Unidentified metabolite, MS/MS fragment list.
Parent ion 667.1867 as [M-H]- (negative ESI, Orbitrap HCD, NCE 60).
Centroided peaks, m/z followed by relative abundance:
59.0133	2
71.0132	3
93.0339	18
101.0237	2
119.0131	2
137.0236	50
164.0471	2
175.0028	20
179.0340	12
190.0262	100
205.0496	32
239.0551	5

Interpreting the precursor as [M-H]- gives M = 667.1867 + 1.0073, i.e. 668.1940 Da.
The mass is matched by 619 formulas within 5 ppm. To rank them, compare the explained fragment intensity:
C27H28N10O11 +0.1 ppm, 100%
C31H37FO13S +0.1 ppm, 100%
C30H36O17 -1.9 ppm, 100%
Tied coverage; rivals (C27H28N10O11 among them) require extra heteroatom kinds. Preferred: C30H36O17, -1.9 ppm, RDBE 13.
Reading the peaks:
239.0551 C11H11O6-, loss of C19H24O11
205.0496 C11H9O4-, loss of C19H26O13
190.0262 C10H6O4-, loss of C20H29O13
179.0340 C9H7O4-, loss of C21H28O13; caffeate
137.0236 C7H5O3-, loss of C23H30O14
93.0339 C6H5O-, loss of C24H30O16
71.0132 C3H3O2-, loss of C27H32O15
Putative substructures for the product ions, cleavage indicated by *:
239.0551 *OC(COC(=O)c1ccc(O)cc1)C(O)C(*)O
205.0496 *C(=O)C=Cc1cc(OC)c(O)c(OC)c1
179.0340 *OC(*)COC(=O)c1ccc(O)cc1
137.0236 *OC(=O)c1ccc(O)cc1
Taken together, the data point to Tenuifoliside B (C30H36O17; COc1cc(C=CC(=O)OC2C(O)C(CO)OC2(CO)OC2OC(COC(=O)c3ccc(O)cc3)C(O)C(O)C2O)cc(OC)c1O).
Natural-product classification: Shikimates and Phenylpropanoids > Phenylpropanoids (C6-C3) > Cinnamic acids and derivatives
Which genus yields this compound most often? Polygala
